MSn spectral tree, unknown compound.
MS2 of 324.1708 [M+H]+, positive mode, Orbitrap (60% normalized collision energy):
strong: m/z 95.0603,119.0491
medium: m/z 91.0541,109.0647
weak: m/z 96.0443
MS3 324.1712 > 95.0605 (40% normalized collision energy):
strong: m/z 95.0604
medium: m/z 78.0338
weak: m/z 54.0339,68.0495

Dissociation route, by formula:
C19H22N3O2+ -(C14H15NO2)-> C5H7N2+
FORMULA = C19H21N3O2
SMILES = Cc1ccc(C(=O)N2CCCC(C(=O)Nc3ccncc3)C2)cc1
